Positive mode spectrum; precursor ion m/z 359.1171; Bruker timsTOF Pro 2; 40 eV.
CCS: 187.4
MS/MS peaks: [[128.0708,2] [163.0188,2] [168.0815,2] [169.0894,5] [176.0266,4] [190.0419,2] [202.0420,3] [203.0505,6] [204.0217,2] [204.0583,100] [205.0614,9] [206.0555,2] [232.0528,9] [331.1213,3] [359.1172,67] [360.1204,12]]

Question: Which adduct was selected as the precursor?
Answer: [M+H]+
Question: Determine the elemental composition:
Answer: C19H19ClN2O3
Question: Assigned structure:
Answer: O=C(O)C1CCN(C(=O)c2cc(C3CC3)nc3ccc(Cl)cc23)CC1
